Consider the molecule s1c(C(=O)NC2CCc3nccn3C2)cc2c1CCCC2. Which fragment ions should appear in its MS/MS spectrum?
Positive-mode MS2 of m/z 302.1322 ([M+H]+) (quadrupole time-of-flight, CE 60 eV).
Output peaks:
77.039 (0.05),
79.055 (0.03),
81.045 (0.06),
82.053 (0.10),
91.055 (0.05),
93.071 (0.07),
95.061 (0.05),
97.011 (0.08),
103.055 (0.08),
104.062 (0.05),
106.053 (0.11),
109.011 (0.06),
119.061 (0.08),
121.077 (0.19),
135.027 (0.03),
137.006 (0.12),
137.042 (0.10),
139.087 (0.03),
164.053 (0.02),
165.038 (1.00)
